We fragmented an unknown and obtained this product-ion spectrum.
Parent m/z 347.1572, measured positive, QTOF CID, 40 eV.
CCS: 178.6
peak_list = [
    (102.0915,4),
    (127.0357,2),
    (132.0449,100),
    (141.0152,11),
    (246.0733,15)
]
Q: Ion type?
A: [M+H]+
Q: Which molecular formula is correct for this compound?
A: C19H20F2N2O2
Q: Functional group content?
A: amide, alcohol, tertiary amine, benzene ring, piperidine, aryl fluoride
Q: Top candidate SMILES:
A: O=C(Nc1ccccc1CN1CCC(O)CC1)c1cc(F)ccc1F
Q: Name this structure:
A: 2,5-difluoro-N-{2-[(4-hydroxypiperidin-1-yl)methyl]phenyl}benzamide
